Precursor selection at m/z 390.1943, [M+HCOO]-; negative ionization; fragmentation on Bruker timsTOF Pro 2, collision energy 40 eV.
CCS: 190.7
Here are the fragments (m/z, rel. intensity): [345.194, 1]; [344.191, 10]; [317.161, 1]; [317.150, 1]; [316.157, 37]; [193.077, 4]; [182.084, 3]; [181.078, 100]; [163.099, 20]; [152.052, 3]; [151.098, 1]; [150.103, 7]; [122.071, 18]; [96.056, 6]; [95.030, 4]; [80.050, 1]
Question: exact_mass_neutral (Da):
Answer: 345.1965
Question: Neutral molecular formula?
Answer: C18H24FN5O
Question: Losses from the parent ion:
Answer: CH2O2 (formic acid from the adduct) to 344.191
Question: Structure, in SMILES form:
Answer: CCn1cnnc1C1CCCN(CC(=O)NCc2ccc(F)cc2)C1
Question: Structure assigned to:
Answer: 2-[3-(4-ethyl-4H-1,2,4-triazol-3-yl)piperidin-1-yl]-N-[(4-fluorophenyl)methyl]acetamide
